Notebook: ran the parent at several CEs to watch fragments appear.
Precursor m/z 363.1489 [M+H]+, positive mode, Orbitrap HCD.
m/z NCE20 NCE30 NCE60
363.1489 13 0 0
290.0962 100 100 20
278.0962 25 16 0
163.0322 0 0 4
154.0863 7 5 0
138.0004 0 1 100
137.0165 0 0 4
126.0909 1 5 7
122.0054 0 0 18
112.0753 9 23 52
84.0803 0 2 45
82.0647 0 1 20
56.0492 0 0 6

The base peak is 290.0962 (C14H16N3O2S+) when the collision energy is low and 138.0004 (C6H4NOS+) when it is high.
Q: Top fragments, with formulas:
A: 290.0962 C14H16N3O2S+, 278.0962 C13H16N3O2S+, 138.0004 C6H4NOS+, 122.0054 C6H4NS+, 112.0753 C6H10NO+, 84.0803 C5H10N+, 82.0647 C5H8N+
Q: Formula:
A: C17H22N4O3S
Q: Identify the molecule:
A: N-({5-[5-(1-ACETYLPIPERIDIN-4-YL)-1,2,4-OXADIAZOL-3-YL]THIOPHEN-2-YL}METHYL)PROPANAMIDE
Q: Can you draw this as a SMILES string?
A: CCC(=O)NCc1ccc(-c2noc(C3CCN(C(C)=O)CC3)n2)s1
